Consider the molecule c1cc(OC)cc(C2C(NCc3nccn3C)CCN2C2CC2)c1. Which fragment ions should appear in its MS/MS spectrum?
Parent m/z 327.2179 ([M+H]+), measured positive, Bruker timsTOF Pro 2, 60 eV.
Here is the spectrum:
abundant (30-100%): [95.061 [C5H7N2+]]
less abundant (5-30%): [83.060 [C4H7N2+]; 91.054 [C7H7+]; 115.055 [C9H7+]; 121.066 [C8H9O+]; 144.058]
low abundance (0-5%): [116.062 [C9H8+]; 117.071 [C9H9+]; 127.055 [C10H7+]; 128.063 [C10H8+]; 130.066 [C9H8N+]; 131.050 [C9H7O+]; 144.082 [C10H10N+]; 159.068; 160.077 [C10H10NO+]; 171.092 [C11H11N2+]; 173.084; 199.087; 200.107 [C13H14NO+]]
Ion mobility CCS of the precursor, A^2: 177.1
